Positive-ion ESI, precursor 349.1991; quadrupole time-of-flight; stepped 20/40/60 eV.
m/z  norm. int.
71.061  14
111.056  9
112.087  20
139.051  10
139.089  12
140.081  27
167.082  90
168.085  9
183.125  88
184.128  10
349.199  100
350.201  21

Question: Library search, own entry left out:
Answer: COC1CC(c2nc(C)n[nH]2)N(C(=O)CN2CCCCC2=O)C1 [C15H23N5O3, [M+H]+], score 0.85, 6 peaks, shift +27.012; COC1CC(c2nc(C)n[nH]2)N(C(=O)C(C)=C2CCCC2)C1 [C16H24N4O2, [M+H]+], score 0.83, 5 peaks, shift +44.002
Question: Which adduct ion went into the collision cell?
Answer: [M+H]+
Question: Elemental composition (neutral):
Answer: C16H24N6O3
Question: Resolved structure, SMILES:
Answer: CCc1n[nH]c(C2CN(C(=O)CCCc3nc(CC)no3)CCO2)n1
